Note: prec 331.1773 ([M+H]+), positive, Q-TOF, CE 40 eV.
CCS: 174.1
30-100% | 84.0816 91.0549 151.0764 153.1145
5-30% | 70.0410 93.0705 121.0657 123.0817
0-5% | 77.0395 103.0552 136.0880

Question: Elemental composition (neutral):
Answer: C17H22N4O3
Question: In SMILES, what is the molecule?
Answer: COc1cccc(OC)c1CC(=O)N1CCCCC1c1nc[nH]n1
